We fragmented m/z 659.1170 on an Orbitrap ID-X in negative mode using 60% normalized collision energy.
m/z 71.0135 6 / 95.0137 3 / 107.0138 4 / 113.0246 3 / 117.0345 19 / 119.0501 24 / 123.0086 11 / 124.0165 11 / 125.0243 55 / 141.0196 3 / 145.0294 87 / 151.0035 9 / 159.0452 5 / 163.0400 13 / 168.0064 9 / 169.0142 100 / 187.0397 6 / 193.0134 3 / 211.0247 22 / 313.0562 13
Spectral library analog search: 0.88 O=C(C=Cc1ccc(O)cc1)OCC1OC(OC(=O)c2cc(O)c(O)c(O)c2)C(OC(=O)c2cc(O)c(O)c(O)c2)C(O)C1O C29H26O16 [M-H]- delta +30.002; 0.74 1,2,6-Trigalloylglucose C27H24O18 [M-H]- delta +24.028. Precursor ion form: [M+Cl]-. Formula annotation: C31H28O14. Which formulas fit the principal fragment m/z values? 169.0142 C7H5O5-, 145.0294 C9H5O2-, 125.0243 C6H5O3-. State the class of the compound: Phenylpropanoids and polyketides / Tannins. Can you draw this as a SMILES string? O=C(C=Cc1ccc(O)cc1)OCC1OC(OC(=O)c2cc(O)c(O)c(O)c2)C(OC(=O)C=Cc2ccc(O)cc2)C(O)C1O.
